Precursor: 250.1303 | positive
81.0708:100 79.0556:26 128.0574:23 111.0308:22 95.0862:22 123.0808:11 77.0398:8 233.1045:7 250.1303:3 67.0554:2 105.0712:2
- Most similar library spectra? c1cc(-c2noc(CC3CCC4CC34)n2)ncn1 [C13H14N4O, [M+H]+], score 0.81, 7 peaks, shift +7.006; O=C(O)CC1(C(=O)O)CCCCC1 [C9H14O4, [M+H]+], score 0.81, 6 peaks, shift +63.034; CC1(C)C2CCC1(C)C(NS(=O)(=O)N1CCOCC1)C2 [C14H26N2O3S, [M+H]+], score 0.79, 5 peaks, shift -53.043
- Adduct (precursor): [M+H]+
- Give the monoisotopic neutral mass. 249.1226
- Formulas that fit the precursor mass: C11H15N5O2 (+1.8 ppm), C11H23NOS2 (+3.7 ppm), C6H16ClN9 (+5.2 ppm), C6H15F4N5O (+7.0 ppm), C10H19NO6 (+7.2 ppm); 8 CHNOPSFCl formulas within 10 ppm
- Which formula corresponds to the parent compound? C11H15N5O2
- Major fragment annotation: 128.0574 C3H6N5O+; 111.0308 C3H3N4O+; 95.0862 C7H11+; 81.0708 C6H9+; 79.0556 C6H7+
- Which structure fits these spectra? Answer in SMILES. NC(=O)c1[nH]nnc1NC(=O)CC1C=CCCC1
- Which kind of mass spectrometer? Bruker timsTOF Pro 2
- Which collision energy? 20/40/60 eV combined
- Collision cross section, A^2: 155.9
